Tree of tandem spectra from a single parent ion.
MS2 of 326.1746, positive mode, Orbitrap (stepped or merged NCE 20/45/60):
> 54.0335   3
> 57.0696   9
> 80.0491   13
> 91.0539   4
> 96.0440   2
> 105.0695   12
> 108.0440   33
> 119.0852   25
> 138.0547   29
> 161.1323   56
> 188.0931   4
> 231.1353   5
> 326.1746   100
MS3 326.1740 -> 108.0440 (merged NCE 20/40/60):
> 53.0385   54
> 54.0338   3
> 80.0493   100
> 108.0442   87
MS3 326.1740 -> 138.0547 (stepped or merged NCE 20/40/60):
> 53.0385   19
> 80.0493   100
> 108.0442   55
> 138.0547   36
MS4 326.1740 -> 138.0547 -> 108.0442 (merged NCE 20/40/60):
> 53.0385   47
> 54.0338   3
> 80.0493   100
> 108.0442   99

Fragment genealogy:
C20H24NO3+ -(C14H18O2)-> C6H6NO+
C20H24NO3+ -(C13H16O)-> C7H8NO2+ -(CH2O)-> C6H6NO+
ADDUCT: [M+H]+
FORMULA: C20H23NO3
SMILES: CC(C)Cc1ccc(C(C)C(=O)Nc2ccc3c(c2)OCO3)cc1
